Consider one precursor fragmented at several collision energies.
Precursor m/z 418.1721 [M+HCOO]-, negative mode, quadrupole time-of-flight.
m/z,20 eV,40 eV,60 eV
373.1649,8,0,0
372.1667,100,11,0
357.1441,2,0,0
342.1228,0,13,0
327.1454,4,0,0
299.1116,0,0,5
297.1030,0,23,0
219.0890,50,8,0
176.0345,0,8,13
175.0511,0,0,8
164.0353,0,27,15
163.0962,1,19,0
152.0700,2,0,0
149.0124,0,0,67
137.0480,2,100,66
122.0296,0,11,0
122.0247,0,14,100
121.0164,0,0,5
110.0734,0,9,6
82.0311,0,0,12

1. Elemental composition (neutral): C18H23N5O4
2. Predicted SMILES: COc1ccc(NC(=O)NC2CCN(c3cc(C)nn3C)C2=O)cc1OC
